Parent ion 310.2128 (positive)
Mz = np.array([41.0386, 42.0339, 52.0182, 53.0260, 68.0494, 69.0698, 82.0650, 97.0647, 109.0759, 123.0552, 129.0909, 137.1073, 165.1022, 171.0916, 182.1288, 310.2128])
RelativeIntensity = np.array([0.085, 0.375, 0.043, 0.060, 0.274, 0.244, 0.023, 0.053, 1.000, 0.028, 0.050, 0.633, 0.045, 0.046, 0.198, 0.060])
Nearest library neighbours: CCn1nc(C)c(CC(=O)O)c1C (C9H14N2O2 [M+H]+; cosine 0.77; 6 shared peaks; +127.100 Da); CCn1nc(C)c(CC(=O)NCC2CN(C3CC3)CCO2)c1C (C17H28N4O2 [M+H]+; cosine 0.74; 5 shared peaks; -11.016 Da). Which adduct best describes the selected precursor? [M+H]+. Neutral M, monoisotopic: 309.2052. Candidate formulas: C16H27N3O3 (+0.9 ppm), C14H29F2N3S (+1.6 ppm), C13H28FN3O4 (-2.8 ppm); 7 CHNOPSFCl formulas within 5 ppm. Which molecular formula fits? C16H27N3O3. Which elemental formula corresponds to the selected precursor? C16H28N3O3+. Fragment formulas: 137.1073 C8H13N2+; 109.0759 C6H9N2+; 42.0339 C2H4N+. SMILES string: CCn1nc(C)c(CC(=O)NC(C)(C)CCC(=O)OC)c1C. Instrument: Orbitrap ID-X, MSn scans merged into one pseudo-MS2. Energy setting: merged NCE 20/30/40/60.
